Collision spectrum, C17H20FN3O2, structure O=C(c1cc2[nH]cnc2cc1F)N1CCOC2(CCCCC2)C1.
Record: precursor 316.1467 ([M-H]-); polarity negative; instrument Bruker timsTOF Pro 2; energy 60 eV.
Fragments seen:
- intense (> 30 %): 134.0282 [C7H3FN2-]
- moderate (5–30 %): 133.0204 [C7H2FN2-]; 160.0317 [C8H3FN3-]; 170.0356 [C9H4N3O-]; 190.0426 [C9H5FN3O-]; 316.1478 [C17H19FN3O2-]
- faint (≤ 5 %): 115.0298 [C7H3N2-]; 142.0407 [C8H4N3-]; 148.0442; 156.0327 [C9H4N2O-]; 163.0310 [C8H4FN2O-]; 183.0436; 204.0576 [C10H7FN3O-]
